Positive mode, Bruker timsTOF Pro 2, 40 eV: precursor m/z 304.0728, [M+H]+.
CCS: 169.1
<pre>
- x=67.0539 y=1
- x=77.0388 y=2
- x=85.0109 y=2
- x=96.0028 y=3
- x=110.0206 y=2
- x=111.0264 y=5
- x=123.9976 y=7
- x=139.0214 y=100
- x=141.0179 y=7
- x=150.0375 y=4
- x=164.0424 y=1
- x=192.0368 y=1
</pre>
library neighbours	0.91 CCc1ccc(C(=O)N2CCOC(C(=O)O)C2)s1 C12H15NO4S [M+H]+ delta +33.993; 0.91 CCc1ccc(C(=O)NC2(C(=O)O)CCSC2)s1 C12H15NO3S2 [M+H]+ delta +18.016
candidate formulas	C12H12F3N3OS (+0.7 ppm), C16H14ClNO3 (-2.3 ppm), C14H13N3O3S (-7.4 ppm), C12H9F4N3O2 (+8.0 ppm), C10H16ClF2NO5 (-9.8 ppm); 54 CHNOPSFCl formulas within 10 ppm
formula	C12H12F3N3OS
precursor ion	C12H13F3N3OS+
fragments	139.0214 C7H7OS+; 111.0264 C6H7S+
rdbe	7
smiles	CCc1ccc(C(=O)Nc2cnn(CC(F)(F)F)c2)s1
